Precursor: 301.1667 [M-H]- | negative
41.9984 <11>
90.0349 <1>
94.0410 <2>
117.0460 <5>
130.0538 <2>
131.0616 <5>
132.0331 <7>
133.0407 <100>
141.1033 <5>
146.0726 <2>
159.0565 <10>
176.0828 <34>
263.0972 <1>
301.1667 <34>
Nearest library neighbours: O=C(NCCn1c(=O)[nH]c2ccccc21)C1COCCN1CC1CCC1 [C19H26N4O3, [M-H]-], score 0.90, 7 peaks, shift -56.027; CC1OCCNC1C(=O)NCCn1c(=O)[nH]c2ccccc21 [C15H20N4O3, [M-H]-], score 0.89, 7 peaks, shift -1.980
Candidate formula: C16H22N4O2
Main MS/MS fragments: 176.0828 C9H10N3O-; 159.0565 C9H7N2O-; 133.0407 C7H5N2O-; 132.0331 C7H4N2O-; 41.9984 CNO-
Class-specific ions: 41.9984 = cyanate
Ring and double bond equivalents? 8
Contained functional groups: amide, secondary amine, benzene ring, pyrrolidine, imidazole
Tentative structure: O=C(CCC1CCNC1)NCCn1c(=O)[nH]c2ccccc21
Instrument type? Orbitrap ID-X, MSn scans merged into one pseudo-MS2
Energy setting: merged NCE 20/40/45/60
